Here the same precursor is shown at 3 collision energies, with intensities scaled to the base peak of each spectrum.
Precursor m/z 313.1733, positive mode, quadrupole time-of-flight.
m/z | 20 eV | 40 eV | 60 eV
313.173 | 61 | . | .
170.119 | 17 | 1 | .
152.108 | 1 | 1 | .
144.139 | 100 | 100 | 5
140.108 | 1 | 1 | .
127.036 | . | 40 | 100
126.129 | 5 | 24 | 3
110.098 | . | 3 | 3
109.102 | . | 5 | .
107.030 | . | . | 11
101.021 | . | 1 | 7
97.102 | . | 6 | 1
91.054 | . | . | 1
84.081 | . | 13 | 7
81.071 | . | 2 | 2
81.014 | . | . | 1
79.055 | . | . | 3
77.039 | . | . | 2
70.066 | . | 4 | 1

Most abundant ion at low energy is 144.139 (C8H18NO+); at high energy it is 127.036 (C7H5F2+).
The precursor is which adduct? [M+H]+. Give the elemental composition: C16H22F2N2O2. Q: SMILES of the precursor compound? CC(CO)C1CCN(C(=O)NCc2cc(F)ccc2F)CC1. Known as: N-[(2,5-difluorophenyl)methyl]-4-(1-hydroxypropan-2-yl)piperidine-1-carboxamide.
